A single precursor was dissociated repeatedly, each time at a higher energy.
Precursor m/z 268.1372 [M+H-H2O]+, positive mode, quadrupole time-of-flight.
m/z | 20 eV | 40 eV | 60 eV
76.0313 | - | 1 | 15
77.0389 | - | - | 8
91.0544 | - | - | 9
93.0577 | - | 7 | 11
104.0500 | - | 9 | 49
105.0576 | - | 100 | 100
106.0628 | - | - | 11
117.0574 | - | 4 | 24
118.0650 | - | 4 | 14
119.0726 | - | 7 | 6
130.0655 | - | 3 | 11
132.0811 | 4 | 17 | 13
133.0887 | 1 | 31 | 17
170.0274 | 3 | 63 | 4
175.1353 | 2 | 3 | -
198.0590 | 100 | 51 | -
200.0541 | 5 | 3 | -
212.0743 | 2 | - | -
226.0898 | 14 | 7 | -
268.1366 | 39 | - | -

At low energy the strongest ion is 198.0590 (C9H12NO2S+), but at high energy 105.0576 (C7H7N+) outgrows it.
1. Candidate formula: C14H23NO3S
2. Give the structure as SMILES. CCS(=O)(=O)c1ccc(NCC(C)(O)C(C)C)cc1
